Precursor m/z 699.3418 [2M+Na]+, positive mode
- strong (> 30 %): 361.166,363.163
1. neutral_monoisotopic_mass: 338.1761
2. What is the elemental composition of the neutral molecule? C18H27ClN2O2
3. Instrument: Bruker timsTOF Pro 2
4. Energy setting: 40 eV
5. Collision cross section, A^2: 262.6
